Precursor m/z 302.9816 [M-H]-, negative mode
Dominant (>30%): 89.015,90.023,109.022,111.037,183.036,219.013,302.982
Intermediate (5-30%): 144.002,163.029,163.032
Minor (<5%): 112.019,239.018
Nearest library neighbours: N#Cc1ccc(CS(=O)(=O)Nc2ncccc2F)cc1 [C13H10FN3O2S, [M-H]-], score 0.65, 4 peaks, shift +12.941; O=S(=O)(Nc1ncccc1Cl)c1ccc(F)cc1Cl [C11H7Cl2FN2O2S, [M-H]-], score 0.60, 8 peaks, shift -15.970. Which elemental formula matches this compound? C11H7ClF2N2O2S. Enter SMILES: O=S(=O)(Nc1ncccc1F)c1ccc(F)cc1Cl. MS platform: Bruker timsTOF Pro 2. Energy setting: stepped 20/40/60 eV. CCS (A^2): 155.4.
